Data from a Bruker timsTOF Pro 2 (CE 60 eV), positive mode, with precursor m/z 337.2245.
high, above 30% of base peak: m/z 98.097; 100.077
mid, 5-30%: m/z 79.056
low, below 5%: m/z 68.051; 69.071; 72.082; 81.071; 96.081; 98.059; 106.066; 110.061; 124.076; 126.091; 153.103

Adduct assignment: [M+H]+. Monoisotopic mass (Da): 336.2161. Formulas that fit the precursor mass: C16H33ClN2O3 (-2.2 ppm), C17H28N4O3 (+3.2 ppm), C17H28F4N2 (-4.9 ppm), C11H29N8O2P (+6.3 ppm); 18 CHNOPSFCl formulas within 10 ppm. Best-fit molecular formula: C17H28N4O3. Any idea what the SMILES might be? Cc1noc(C)c1CNC(=O)N1CCC(CN2CCOCC2)CC1.
